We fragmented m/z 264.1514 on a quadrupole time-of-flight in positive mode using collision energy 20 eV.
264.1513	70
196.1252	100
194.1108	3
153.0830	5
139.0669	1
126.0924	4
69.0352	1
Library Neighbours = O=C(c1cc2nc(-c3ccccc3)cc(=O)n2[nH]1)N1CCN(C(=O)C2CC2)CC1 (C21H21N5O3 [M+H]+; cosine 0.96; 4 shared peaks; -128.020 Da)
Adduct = [M+H]+
Candidate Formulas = C16H22ClN (+0.2 ppm), C11H19F2N3O2 (-1.6 ppm), C14H18FN3O (+2.8 ppm), C14H21N3S (-5.7 ppm), C9H21N5O2S (+9.6 ppm); 10 CHNOPSFCl formulas within 10 ppm
Formula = C14H18FN3O
Rdbe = 7
Groups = amide, pyridine, aryl fluoride
Smiles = O=C(C1CC1)N1CCCN(c2cccc(F)n2)CC1
